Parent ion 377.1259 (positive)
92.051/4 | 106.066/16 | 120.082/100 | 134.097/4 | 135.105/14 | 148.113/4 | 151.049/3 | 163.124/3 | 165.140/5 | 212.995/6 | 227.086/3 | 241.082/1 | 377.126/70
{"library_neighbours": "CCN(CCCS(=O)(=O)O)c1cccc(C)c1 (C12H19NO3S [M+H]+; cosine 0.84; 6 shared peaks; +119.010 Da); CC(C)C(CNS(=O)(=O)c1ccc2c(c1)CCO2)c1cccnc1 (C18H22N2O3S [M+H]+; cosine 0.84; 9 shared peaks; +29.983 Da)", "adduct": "[M+H]+", "candidate_formulas": "C11H25ClN4O6S (+0.8 ppm), C15H19F3N4O2S (+1.4 ppm), C20H22ClFN2S (+2.7 ppm); 131 CHNOPSFCl formulas within 10 ppm", "formula": "C15H19F3N4O2S", "fragments": "227.086 C10H15N2O2S+; 212.995 C5H4F3N2O2S+", "smiles": "CC(C)C(CNS(=O)(=O)c1cnn(CC(F)(F)F)c1)c1cccnc1", "instrument": "Bruker timsTOF Pro 2", "collision_energy": "40 eV", "ccs": "185.9"}
